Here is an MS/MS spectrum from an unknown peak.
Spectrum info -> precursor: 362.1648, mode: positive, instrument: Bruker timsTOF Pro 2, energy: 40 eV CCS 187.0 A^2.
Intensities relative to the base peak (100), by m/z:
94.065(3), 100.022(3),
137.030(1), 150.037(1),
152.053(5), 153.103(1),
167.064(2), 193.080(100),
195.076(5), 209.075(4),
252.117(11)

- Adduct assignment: [M+H]+
- What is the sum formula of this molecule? C17H23N5O2S
- Suggested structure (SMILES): C1CC(NC(C)=O)(c2nc(C)cs2)CN1C(C)c1nc(C2CC2)no1
